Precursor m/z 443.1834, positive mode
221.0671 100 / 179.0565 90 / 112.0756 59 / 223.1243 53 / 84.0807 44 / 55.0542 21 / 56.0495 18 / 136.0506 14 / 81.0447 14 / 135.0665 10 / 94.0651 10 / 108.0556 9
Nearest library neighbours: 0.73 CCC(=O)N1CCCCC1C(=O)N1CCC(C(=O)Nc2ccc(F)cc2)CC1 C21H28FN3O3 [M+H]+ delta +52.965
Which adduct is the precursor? [M+H]+
Possible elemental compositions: C17H28ClN8O2P (0.0 ppm), C21H23FN6O4 (-0.8 ppm), C23H35ClO2S2 (-1.3 ppm); 102 CHNOPSFCl formulas within 5 ppm
Best-fit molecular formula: C21H23FN6O4
PRECURSOR_FORMULA: C21H24FN6O4+
Substructure-indicative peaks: 84.0807 = tetrahydropyridinium (piperidine type)
Which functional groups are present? amide, benzene ring, piperidine, imidazole, pyrimidine, aryl fluoride
Connectivity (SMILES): Cn1c(=O)[nH]c(=O)c2[nH]c(CCC(=O)N3CCC(C(=O)Nc4cccc(F)c4)CC3)nc21
MS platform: Orbitrap ID-X, MSn scans merged into one pseudo-MS2
Energy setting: stepped or merged NCE 20/30/40/60
